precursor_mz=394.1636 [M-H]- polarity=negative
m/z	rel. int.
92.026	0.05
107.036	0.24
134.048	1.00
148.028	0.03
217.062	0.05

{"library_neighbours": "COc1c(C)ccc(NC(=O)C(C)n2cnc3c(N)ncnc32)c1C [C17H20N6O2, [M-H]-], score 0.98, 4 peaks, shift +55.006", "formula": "C19H21N7O3", "groups": "amide, lactam, methoxy, benzene ring, imidazole, pyrimidine", "smiles": "COc1cc(NC(=O)C(C)n2cnc3c(N)ncnc32)ccc1N1CCCC1=O", "name": "2-(6-amino-9H-purin-9-yl)-N-[3-methoxy-4-(2-oxopyrrolidin-1-yl)phenyl]propanamide", "instrument": "Bruker timsTOF Pro 2", "collision_energy": "60 eV", "ccs": "207.1"}
